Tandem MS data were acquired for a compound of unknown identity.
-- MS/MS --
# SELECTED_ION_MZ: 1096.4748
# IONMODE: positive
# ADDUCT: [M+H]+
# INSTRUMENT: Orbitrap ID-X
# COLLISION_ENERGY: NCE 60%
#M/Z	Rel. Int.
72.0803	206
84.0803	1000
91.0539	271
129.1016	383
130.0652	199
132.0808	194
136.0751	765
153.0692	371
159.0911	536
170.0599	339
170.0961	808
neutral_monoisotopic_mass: 1095.4670. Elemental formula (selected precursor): C54H70N11O10S2+. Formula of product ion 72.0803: C4H10N+. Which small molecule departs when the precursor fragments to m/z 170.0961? C42H58N10O10S2. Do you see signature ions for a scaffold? 159.0911 = tryptophan immonium, 136.0751 = tyrosine immonium, 130.0652 = indolylmethyl (quinolinium), 91.0539 = benzyl/tropylium. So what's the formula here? C54H69N11O10S2. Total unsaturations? 26. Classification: Carboxylic acids and derivatives / Amino acids, peptides, and analogues. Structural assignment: CC(C)C1NC(=O)C(CCCCN)NC(=O)C(Cc2c[nH]c3ccccc23)NC(=O)C(Cc2ccc(O)cc2)NC(=O)C(NC(=O)C(N)Cc2ccc3ccccc3c2)CSSCC(C(=O)NC(C(N)=O)C(C)O)NC1=O. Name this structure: Lanreotide.
